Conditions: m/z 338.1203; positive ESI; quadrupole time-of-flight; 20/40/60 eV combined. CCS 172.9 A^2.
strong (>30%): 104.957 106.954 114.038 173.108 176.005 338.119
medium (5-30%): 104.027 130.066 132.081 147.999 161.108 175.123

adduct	[M+H]+
precursor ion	C15H21ClN5S+
formula	C15H20ClN5S
groups	tertiary amine; pyridine; pyrrolidine; aryl chloride
smiles	c1(Cl)snnc1CN(C)CC1CCN(C)C1c1cccnc1
